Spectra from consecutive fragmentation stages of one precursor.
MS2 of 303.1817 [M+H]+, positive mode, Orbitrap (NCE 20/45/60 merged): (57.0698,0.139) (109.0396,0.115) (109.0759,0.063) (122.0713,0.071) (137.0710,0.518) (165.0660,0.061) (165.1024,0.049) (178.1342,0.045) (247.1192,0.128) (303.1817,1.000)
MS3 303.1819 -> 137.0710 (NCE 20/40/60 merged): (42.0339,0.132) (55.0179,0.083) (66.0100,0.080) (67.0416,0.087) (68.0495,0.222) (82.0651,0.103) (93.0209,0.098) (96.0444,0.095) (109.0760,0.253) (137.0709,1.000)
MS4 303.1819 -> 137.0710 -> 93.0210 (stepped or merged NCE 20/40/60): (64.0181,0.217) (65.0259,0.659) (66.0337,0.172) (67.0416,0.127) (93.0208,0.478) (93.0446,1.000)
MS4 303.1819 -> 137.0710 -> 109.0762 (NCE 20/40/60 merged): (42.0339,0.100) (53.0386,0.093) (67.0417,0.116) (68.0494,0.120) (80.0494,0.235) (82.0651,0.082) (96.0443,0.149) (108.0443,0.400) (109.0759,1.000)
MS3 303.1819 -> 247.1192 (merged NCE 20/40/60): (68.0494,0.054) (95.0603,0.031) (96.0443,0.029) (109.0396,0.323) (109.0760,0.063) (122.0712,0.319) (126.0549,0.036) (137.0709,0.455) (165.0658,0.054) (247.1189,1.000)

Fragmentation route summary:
C16H23N4O2+ -(C9H14N2O)-> C7H9N2O+ -(C2H6N)-> C5H3NO+
C16H23N4O2+ -(C9H14N2O)-> C7H9N2O+ -(CO)-> C6H9N2+
C16H23N4O2+ -(C4H8)-> C12H15N4O2+
Neutral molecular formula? C16H22N4O2. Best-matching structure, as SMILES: COc1ccc(N(C)C(=O)c2cc(C(C)(C)C)nn2C)cn1.
